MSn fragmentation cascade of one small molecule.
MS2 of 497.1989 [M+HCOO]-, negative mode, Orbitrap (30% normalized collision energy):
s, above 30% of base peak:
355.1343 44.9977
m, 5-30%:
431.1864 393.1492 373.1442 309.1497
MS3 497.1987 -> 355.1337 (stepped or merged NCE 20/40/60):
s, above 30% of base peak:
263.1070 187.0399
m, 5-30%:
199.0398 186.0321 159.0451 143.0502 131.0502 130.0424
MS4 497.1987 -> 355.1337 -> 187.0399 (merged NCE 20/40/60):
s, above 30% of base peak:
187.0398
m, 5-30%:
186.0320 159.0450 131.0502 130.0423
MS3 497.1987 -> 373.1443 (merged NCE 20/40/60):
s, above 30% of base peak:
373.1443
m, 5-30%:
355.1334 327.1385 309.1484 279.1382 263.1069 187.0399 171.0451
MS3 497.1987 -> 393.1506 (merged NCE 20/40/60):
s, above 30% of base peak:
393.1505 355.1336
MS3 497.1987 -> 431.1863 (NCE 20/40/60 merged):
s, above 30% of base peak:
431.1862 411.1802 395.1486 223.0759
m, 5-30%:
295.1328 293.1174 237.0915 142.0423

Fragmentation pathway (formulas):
C25H31F2O8- -(CH3FO2)-> C24H28FO6-
FORMULA	C24H30F2O6
CLASS	Steroids and steroid derivatives / Hydroxysteroids
SMILES	CC1(C)OC2CC3C4CC(F)C5=CC(=O)C=CC5(C)C4(F)C(O)CC3(C)C2(C(=O)CO)O1
NAME	Fluocinolone acetonide
